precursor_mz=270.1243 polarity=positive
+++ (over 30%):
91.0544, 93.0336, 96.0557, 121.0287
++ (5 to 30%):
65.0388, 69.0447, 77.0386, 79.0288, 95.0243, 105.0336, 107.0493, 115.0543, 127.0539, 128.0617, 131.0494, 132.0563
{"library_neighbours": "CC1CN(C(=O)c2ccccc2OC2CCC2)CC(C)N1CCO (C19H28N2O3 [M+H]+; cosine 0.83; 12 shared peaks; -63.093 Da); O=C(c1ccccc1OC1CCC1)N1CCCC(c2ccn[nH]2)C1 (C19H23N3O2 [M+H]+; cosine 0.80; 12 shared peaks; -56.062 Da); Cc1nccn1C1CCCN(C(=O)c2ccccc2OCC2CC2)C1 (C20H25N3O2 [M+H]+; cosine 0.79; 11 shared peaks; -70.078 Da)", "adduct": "[M+H]+", "candidate_formulas": "C15H15N3O2 (+2.2 ppm), C9H17F2N3O4 (-6.3 ppm), C7H20ClN7S (-7.1 ppm), C11H21ClFNO3 (-8.8 ppm); 18 CHNOPSFCl formulas within 10 ppm", "formula": "C15H15N3O2", "fragments": "121.0287 C7H5O2+, 93.0336 C6H5O+, 91.0544 C7H7+", "groups": "amide; benzene ring", "smiles": "O=C(Nc1cnccn1)c1ccccc1OCC1CC1", "name": "2-(cyclopropylmethoxy)-N-(pyrazin-2-yl)benzamide", "instrument": "Bruker timsTOF Pro 2", "collision_energy": "60 eV", "ccs": "165.6"}
